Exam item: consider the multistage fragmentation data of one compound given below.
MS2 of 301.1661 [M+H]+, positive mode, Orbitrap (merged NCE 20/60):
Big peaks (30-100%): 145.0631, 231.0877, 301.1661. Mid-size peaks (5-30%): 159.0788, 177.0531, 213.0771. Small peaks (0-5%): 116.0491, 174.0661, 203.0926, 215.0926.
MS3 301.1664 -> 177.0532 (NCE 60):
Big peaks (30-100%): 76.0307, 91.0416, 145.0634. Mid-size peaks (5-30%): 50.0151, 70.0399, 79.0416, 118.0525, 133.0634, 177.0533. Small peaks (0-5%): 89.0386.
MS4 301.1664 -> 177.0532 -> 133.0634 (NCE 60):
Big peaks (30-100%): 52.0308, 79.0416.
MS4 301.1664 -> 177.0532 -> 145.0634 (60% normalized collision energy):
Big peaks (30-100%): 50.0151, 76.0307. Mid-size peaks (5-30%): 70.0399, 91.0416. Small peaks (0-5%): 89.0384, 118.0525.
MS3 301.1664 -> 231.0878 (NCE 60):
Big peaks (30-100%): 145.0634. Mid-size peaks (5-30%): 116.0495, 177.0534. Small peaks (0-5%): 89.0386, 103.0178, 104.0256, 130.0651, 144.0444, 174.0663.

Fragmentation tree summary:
C16H21N4O2+ -(C5H10)-> C11H11N4O2+
1. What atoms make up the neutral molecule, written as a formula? C16H20N4O2
2. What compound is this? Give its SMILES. CCC1(C)COCCN1C(=O)c1ccc(-n2cnnc2)cc1
